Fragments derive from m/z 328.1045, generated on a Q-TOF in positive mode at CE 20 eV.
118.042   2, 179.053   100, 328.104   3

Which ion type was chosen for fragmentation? [M+H]+. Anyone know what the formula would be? C15H21NO3S2. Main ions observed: 179.053 C10H11OS+. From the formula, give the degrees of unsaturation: 6. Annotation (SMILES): CCSCc1ccc(C(=O)N2CCCS(=O)(=O)CC2)cc1. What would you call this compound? 4-{4-[(ethylsulfanyl)methyl]benzoyl}-1lambda6,4-thiazepane-1,1-dione.
